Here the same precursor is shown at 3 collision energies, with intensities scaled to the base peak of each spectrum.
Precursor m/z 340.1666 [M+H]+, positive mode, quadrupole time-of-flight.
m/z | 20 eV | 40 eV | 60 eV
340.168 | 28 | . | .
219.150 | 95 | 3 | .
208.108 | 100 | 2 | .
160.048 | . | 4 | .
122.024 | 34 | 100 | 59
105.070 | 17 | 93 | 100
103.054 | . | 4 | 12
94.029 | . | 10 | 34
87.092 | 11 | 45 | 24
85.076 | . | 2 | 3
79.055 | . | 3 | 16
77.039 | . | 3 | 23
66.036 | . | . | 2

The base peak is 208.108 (C10H14N3O2+) when the collision energy is low and 105.070 (C8H9+) when it is high.
{"fragments": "219.150 C13H19N2O+; 208.108 C10H14N3O2+; 122.024 C6H4NO2+; 105.070 C8H9+; 103.054 C8H7+; 94.029 C5H4NO+; 87.092 C4H11N2+; 79.055 C6H7+", "formula": "C19H21N3O3", "name": "5-{4-[2-(3-methylphenyl)acetyl]piperazine-1-carbonyl}-1,2-dihydropyridin-2-one", "smiles": "Cc1cccc(CC(=O)N2CCN(C(=O)c3ccc(=O)[nH]c3)CC2)c1"}
